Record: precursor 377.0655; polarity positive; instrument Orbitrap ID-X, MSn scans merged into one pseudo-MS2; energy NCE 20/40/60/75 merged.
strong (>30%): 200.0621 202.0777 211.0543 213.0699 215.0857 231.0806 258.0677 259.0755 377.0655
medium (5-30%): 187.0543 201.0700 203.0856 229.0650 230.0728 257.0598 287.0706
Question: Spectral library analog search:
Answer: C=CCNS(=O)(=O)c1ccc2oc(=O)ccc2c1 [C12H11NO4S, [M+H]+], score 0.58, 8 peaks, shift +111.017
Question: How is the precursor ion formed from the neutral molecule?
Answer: [M+H]+
Question: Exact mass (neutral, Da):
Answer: 376.0583
Question: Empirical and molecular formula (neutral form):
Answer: C21H12O7
Question: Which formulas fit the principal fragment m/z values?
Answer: 287.0706 C19H11O3+; 259.0755 C18H11O2+; 258.0677 C18H10O2+; 257.0598 C18H9O2+
Question: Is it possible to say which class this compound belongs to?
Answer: Benzopyrans / 1-benzopyrans
Question: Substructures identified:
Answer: carboxylic acid, lactone, phenol, benzene ring
Question: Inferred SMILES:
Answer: O=C(O)c1ccc2c(c1)C1(OC2=O)c2ccc(O)cc2Oc2cc(O)ccc21
Question: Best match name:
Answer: 6-Carboxyfluorescein
